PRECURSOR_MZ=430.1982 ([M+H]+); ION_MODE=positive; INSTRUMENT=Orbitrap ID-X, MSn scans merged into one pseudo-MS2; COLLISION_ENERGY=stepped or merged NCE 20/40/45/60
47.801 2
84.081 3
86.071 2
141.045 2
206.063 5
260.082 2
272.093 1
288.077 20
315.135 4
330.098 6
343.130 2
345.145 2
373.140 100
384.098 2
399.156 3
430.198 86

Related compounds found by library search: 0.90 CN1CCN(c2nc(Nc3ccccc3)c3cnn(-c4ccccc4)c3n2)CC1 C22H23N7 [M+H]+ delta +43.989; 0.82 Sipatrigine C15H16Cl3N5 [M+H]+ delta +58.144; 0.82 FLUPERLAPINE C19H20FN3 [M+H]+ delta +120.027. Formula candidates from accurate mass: C23H23N7O2 (-0.9 ppm), C28H25F2NO (+1.2 ppm), C12H28FN9O5S (-2.1 ppm), C10H27F4N9O3S (+3.6 ppm); 63 CHNOPSFCl formulas within 5 ppm. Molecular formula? C23H23N7O2. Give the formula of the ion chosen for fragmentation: C23H24N7O2+. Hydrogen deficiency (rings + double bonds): 16. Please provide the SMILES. C1CN(c2nc(Nc3ccc4c(c3)OCO4)c3cnn(-c4ccccc4)c3n2)CCN1C.
